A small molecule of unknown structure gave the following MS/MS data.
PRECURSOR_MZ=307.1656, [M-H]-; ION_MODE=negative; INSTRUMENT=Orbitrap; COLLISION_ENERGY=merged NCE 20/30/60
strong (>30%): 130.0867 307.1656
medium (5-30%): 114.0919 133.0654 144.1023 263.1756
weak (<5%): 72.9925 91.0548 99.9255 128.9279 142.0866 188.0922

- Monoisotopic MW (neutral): 308.1736
- Proposed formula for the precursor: C16H23N2O4-
- Peak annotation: 263.1756 C15H23N2O2-, 144.1023 C7H14NO2-, 133.0654 C9H9O-, 130.0867 C6H12NO2-, 114.0919 C6H12NO-
- Which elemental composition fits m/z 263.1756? C15H23N2O2-
- NEUTRAL_LOSSES: CO2 (carbon dioxide) to 263.1756
- Top-ranked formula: C16H24N2O4
- DBE: 6
- Chemical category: Peptidomimetics / Hybrid peptides
- Natural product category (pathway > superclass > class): Amino acids and Peptides / Small peptides
- functional_groups: carboxylic acid, amide, alcohol, primary amine, benzene ring
- Give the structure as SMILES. OC(=O)C(CC(C)C)NC(=O)C(O)C(N)Cc1ccccc1
- Any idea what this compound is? Bestatin
